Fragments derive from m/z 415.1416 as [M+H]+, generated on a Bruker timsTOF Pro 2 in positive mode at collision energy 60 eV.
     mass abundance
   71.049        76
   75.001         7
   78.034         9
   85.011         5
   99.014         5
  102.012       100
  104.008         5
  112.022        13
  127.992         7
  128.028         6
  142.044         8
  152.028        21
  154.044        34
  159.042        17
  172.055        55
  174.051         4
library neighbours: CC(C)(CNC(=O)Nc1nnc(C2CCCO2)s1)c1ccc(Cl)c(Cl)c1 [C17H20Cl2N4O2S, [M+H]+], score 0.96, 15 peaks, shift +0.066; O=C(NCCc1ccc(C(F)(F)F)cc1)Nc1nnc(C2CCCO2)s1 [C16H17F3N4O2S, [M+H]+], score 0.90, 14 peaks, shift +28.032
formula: C18H21F3N4O2S
smiles: CC(C)(CNC(=O)Nc1nnc(C2CCCO2)s1)c1ccc(C(F)(F)F)cc1
